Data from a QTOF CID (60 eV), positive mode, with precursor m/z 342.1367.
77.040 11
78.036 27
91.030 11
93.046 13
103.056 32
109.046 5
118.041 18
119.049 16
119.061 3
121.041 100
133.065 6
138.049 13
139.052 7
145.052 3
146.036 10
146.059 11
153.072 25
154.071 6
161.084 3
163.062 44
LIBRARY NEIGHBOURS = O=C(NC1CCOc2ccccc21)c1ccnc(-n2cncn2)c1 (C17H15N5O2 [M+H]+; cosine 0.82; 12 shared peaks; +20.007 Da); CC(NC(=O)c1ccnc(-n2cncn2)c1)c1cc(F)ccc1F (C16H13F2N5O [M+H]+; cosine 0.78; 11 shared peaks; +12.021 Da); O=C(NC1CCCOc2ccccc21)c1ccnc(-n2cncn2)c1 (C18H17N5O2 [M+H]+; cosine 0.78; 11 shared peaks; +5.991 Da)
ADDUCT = [M+H]+
CANDIDATE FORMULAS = C12H19F4N5S (-0.9 ppm), C17H16FN5O2 (+1.8 ppm), C9H23N7O3S2 (-2.8 ppm), C14H20FN5O2S (-8.1 ppm), C15H26Cl2FNO2 (-8.9 ppm); 55 CHNOPSFCl formulas within 10 ppm
FORMULA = C17H16FN5O2
FRAGMENTS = 153.072 C9H10FO+, 146.059 C9H8NO+, 119.049 C8H7O+
SMILES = COc1cccc(F)c1C(C)NC(=O)c1ccnc(-n2cncn2)c1
